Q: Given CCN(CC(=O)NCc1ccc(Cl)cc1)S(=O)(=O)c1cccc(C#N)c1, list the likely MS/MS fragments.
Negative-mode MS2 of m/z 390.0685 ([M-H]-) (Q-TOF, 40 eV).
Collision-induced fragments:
BIG PEAKS (>30%) | 102.0350 [C7H4N-],117.0460,209.0388 [C9H9N2O2S-]
MID-SIZE PEAKS (5-30%) | 145.0762,165.9970 [C7H4NO2S-],125.0169 [C7H6Cl-]
SMALL PEAKS (<5%) | 131.0616,208.0533 [C11H11ClNO-]
